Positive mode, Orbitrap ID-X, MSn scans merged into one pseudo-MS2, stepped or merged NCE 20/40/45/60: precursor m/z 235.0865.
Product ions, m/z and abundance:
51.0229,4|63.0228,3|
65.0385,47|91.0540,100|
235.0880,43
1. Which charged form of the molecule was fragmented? [M+H-H2O]+
2. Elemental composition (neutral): C15H12N2O2
3. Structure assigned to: 1-Benzyl-1H-indazole-3-carboxylic acid
4. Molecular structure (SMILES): O=C(O)c1nn(Cc2ccccc2)c2ccccc12
